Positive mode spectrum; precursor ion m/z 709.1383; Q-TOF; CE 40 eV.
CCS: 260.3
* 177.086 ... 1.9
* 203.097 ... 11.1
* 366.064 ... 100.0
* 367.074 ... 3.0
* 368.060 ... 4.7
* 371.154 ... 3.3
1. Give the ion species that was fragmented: [2M+Na]+
2. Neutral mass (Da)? 343.0739
3. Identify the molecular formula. C15H13N5O3S
4. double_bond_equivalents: 12
